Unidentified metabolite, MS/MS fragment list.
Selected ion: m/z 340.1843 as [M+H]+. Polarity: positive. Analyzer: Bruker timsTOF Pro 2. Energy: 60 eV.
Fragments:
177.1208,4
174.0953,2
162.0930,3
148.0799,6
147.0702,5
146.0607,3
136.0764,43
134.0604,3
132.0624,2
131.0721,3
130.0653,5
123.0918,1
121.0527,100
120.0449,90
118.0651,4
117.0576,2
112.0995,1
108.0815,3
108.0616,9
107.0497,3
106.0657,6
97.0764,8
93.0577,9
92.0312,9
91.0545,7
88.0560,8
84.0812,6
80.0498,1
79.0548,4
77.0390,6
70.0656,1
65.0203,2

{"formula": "C17H23F2N3O2", "smiles": "COc1ccccc1N1CCC(N2CCN(CC(F)F)CC2)C1=O"}
